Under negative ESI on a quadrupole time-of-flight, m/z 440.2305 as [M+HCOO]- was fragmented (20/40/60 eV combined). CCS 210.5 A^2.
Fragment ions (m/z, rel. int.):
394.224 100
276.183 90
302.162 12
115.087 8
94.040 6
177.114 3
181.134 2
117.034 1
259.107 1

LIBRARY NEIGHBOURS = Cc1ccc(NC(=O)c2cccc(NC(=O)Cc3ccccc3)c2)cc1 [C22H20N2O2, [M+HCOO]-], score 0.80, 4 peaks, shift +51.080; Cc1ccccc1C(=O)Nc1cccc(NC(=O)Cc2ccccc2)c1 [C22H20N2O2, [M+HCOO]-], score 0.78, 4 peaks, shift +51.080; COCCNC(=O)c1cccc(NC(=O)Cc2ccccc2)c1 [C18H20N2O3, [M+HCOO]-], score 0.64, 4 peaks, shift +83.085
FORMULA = C22H29N5O2
PRECURSOR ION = C23H30N5O4-
FRAGMENTS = 394.224 C22H28N5O2-; 302.162 C15H20N5O2-; 276.183 C14H22N5O-; 115.087 C5H11N2O-; 94.040 C4H4N3-
NEUTRAL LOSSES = CH2O2 (formic acid from the adduct) to 394.224
SMILES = CCCC(NC(=O)Cc1ccccc1)C(=O)NC1CCCN(c2ncccn2)C1
